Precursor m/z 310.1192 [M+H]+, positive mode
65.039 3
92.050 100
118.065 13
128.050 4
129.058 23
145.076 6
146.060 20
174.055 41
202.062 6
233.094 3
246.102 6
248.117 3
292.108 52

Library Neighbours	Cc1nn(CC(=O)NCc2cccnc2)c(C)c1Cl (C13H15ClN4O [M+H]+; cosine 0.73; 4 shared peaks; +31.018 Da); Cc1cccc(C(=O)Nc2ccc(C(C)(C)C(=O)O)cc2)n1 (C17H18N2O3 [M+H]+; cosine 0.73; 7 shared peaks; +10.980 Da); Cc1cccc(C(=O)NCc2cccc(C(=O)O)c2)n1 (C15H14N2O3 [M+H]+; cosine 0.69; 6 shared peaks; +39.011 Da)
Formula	C17H15N3O3
Fragments	292.108 C17H14N3O2+; 174.055 C10H8NO2+; 92.050 C6H6N+
Neutral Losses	H2O (water) to 292.108
Groups	carboxylic acid; amide; benzene ring; pyridine; indole
Smiles	Cc1cccc(C(=O)Nc2ccc3c(ccn3CC(=O)O)c2)n1
Instrument	Bruker timsTOF Pro 2
Collision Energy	40 eV
Ccs	172.3
